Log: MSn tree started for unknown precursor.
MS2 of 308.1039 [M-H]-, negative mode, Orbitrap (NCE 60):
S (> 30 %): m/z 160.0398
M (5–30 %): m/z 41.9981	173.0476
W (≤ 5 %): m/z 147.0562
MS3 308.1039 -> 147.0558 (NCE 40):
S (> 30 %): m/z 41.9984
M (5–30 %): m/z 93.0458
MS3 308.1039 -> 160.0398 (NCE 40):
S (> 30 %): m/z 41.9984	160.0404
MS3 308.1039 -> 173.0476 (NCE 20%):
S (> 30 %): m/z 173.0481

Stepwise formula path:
C17H14N3O3- -(C9H7NO2)-> C8H7N2O-
C17H14N3O3- -(C8H8N2O)-> C9H6NO2-
C17H14N3O3- -(C7H7N2O)-> C10H7NO2-
What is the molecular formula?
C17H15N3O3
In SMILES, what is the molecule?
Cc1ccc2c(c1)C(=O)N(C(C)C(=O)Nc1cccnc1)C2=O
